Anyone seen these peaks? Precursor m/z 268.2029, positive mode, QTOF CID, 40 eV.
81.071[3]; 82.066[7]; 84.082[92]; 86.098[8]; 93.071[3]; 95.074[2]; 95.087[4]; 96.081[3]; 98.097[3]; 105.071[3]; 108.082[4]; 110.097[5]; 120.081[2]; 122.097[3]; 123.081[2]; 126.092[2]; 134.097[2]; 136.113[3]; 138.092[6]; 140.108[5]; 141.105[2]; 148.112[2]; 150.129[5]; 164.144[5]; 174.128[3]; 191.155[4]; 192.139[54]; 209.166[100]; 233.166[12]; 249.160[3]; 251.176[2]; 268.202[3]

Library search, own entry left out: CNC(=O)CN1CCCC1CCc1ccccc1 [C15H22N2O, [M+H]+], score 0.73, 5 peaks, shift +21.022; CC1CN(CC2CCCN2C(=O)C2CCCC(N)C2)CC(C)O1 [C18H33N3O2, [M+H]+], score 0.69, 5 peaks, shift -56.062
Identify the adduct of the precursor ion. [M+H]+
Monoisotopic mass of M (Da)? 267.1947
Which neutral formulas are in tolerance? C11H26FN3O3 (-0.7 ppm), C7H25N9S (+1.0 ppm), C14H25N3O2 (+3.5 ppm), C9H26ClN7 (+6.7 ppm), C7H22FN9O (+9.3 ppm)
Molecular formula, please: C14H25N3O2
Report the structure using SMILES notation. CN1CCCC(N2CCC(CCC(N)=O)CC2)C1=O
